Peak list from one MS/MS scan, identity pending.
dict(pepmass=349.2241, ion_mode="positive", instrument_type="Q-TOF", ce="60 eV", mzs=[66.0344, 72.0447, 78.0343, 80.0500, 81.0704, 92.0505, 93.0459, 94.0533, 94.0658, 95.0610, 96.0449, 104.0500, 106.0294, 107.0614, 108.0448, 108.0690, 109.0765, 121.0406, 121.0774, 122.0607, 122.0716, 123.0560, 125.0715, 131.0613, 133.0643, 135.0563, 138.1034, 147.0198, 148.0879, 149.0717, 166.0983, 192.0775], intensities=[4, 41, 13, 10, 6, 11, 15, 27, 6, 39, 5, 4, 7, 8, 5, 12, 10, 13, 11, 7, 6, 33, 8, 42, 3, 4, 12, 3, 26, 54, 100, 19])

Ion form [M+H]+; neutral M computed as 349.2241 - 1.0073 = 348.2168.
Mass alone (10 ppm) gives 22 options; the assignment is C18H28N4O3, error +2.0 ppm, RDBE 7.
Diagnostic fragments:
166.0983 C8H12N3O+, loss of C10H17NO2
149.0717 C8H9N2O+, loss of C10H20N2O2
131.0613 C8H7N2+, loss of C10H22N2O3
123.0560 C6H7N2O+, loss of C12H22N2O2
95.0610 C5H7N2+, loss of C13H22N2O3
94.0533 C5H6N2+, loss of C13H23N2O3
72.0447 C3H6NO+, loss of C15H23N3O2
Cleavage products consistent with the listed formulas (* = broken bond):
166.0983 *Nc1cc(C(=O)N(C)C)ccn1
149.0717 *c1cc(C(=O)N(C)C)ccn1
95.0610 *Nc1cc(*)ccn1
94.0533 *Nc1cc(*)ccn1
The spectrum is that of N,N-dimethyl-2-({[2-methyl-2-(oxan-4-yl)propyl]carbamoyl}amino)pyridine-4-carboxamide, C18H28N4O3, SMILES CN(C)C(=O)c1ccnc(NC(=O)NCC(C)(C)C2CCOCC2)c1.
